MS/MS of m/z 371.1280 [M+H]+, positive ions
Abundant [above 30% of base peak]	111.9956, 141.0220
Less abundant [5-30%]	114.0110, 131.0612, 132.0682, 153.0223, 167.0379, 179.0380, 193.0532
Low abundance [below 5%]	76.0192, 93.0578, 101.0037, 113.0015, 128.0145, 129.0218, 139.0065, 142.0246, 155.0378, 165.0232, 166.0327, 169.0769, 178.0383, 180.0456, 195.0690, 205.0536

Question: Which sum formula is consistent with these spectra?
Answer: C19H19ClN4O2
Question: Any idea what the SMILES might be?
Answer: c1(-c2noc(C3CCN(c4ccc(Cl)cn4)CC3)n2)ccccc1OC
Question: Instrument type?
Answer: Bruker timsTOF Pro 2
Question: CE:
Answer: 60 eV
Question: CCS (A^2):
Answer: 176.5
